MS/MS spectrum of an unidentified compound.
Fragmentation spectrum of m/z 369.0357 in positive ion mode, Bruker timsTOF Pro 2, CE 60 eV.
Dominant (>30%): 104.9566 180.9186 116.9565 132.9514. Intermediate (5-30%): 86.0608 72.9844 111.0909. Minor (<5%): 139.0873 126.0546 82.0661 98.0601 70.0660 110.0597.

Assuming [M+H]+, subtracting the adduct gives 369.0357 - 1.0073 = 368.0284 Da for the neutral.
With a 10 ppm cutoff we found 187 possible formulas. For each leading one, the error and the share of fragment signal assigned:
C8H16ClF2N4O4PS -0.6 ppm, 100%
C9H16Cl2F2N4O3S -1.1 ppm, 100%
C9H14FN6O3PS2 -1.7 ppm, 100%
C12H17ClN2O5S2 +4.6 ppm, 100%
Equal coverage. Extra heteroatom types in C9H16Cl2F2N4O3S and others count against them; C12H17ClN2O5S2 stands (+4.6 ppm, RDBE 5).
Peak-by-peak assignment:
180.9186 C4H2ClO2S2+, loss of C8H16N2O3
139.0873 C7H11N2O+, loss of C5H7ClO4S2
116.9565 C4H2ClS+, loss of C8H16N2O5S
111.0909 C6H11N2+, loss of C6H7ClO5S2
86.0608 C4H8NO+, loss of C8H10ClNO4S2
Which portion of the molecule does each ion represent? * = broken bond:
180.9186 *S(=O)(=O)c1ccc(Cl)s1
116.9565 *c1ccc(Cl)s1
Spectrum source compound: COC(=O)CCCNC(=O)CN(C)S(=O)(=O)c1ccc(Cl)s1, C12H17ClN2O5S2.
Similar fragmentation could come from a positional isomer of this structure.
